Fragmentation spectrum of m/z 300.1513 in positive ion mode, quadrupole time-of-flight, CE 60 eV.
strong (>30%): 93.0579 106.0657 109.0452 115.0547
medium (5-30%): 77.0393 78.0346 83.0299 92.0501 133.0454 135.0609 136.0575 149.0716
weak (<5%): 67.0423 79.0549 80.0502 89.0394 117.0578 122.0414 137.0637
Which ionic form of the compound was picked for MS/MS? [M+H]+
Chemical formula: C17H18FN3O
What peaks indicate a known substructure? 109.0452 = fluorobenzyl
Molecular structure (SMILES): O=C(NCCc1cccnc1)NC1CC1c1cccc(F)c1
